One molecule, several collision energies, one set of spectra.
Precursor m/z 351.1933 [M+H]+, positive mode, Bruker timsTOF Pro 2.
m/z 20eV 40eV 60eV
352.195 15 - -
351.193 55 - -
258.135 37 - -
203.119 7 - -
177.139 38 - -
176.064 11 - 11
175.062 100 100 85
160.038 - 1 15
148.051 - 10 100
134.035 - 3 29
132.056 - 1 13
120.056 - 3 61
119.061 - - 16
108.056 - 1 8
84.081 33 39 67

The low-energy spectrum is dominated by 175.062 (C8H7N4O+), the high-energy spectrum by 148.051 (C7H6N3O+).
{"fragments": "258.135 C13H16N5O+, 177.139 C11H17N2+, 175.062 C8H7N4O+, 160.038 C7H4N4O+, 148.051 C7H6N3O+, 134.035 C6H4N3O+, 132.056 C7H6N3+, 120.056 C6H6N3+", "formula": "C19H22N6O", "smiles": "Cn1cc(-c2n[nH]cc2C(=O)N2CCCC(Nc3ccccc3)C2)cn1"}
